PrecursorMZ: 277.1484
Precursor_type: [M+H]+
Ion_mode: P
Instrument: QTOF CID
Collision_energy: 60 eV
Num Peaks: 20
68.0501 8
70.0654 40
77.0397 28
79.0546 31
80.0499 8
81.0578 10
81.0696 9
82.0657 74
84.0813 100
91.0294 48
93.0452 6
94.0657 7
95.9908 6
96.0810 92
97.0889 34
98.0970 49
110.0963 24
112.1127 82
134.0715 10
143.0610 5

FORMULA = C14H20N4S
SMILES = Cc1nc(C)c(C#N)c(SCC2CCCN(C)C2)n1
